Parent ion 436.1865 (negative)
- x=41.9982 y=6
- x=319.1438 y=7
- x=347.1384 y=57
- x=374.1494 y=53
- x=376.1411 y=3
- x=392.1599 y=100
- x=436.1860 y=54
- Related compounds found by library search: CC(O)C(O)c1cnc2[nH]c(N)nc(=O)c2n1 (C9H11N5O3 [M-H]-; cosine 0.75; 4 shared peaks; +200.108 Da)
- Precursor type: [M-H]-
- How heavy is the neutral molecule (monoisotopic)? 437.1951
- Formulas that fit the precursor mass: C25H28FN3OS (+0.1 ppm), C24H27N3O5 (-3.0 ppm), C20H23F4N7 (-3.0 ppm), C23H33FNO2PS (-3.6 ppm), C13H32FN5O8S (-4.1 ppm); 77 CHNOPSFCl formulas within 5 ppm
- Based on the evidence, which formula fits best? C24H27N3O5
- Looking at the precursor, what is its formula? C24H26N3O5-
- Which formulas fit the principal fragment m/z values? 392.1599 C22H22N3O4-, 374.1494 C22H20N3O3-, 347.1384 C21H19N2O3-, 319.1438 C20H19N2O2-, 41.9982 CNO-
- Molecular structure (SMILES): CC(O)C(NC(=O)c1ccc(C#Cc2ccc(CN3CCOCC3)cc2)cc1)C(=O)NO
- MS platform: Orbitrap ID-X
- CE: 15% (normalized)
